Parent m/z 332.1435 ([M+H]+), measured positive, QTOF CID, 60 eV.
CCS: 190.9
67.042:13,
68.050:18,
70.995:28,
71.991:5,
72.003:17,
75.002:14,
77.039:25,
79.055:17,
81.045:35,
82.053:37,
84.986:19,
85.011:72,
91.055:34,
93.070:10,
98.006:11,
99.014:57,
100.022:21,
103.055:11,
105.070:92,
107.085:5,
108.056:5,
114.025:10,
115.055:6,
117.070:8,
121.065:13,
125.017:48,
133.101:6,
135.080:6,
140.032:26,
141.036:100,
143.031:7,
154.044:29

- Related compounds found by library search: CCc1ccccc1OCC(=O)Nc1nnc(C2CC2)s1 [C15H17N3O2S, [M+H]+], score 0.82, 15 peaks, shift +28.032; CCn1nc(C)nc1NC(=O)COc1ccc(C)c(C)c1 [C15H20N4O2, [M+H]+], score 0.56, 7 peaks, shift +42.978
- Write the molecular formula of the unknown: C17H21N3O2S
- Determine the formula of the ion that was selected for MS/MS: C17H22N3O2S+
- Diagnostic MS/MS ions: 91.055 = benzyl/tropylium, 77.039 = phenyl
- Functional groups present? amide; benzene ring
- Which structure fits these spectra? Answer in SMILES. Cc1ccc(C(C)C)c(OCC(=O)Nc2nnc(C3CC3)s2)c1
